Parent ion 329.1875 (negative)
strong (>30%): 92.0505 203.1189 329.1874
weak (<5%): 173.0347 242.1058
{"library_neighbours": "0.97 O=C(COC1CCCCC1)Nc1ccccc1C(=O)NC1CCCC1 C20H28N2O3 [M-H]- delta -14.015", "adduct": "[M-H]-", "candidate_formulas": "C19H26N2O3 (+1.3 ppm), C16H27FN2O4 (-2.1 ppm), C16H30ClF3O (+3.2 ppm), C13H28F2N2O5 (-5.6 ppm); 25 CHNOPSFCl formulas within 10 ppm", "formula": "C19H26N2O3", "smiles": "O=C(COC1CCCC1)Nc1ccccc1C(=O)NC1CCCC1", "instrument": "Bruker timsTOF Pro 2", "collision_energy": "20/40/60 eV combined", "ccs": "184.7"}
